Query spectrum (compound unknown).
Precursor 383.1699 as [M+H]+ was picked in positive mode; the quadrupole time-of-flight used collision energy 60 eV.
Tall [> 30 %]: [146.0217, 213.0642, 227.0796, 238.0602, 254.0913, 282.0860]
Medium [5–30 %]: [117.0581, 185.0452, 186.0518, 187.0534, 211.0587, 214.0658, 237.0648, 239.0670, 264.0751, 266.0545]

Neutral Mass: 382.1617
Precursor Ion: C18H22F3N4O2+
Fragments: 282.0860 C13H11F3N3O+, 254.0913 C14H12N3O2+, 146.0217 C6H3F3N+
Formula: C18H21F3N4O2
Groups: amide, alcohol, pyridine, piperidine, pyrazole, trifluoromethyl
Smiles: CC(C)c1c(C(=O)N2CCC(O)CC2)cnn1-c1ccc(C(F)(F)F)cn1
